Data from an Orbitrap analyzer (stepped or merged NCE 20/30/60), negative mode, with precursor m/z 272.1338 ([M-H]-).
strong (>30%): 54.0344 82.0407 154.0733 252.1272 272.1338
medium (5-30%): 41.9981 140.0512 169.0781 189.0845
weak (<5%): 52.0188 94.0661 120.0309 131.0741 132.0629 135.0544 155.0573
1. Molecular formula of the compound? C11H17F2N5O
2. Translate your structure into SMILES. Cn1nncc1CNC(=O)NC1CCC(F)(F)CC1
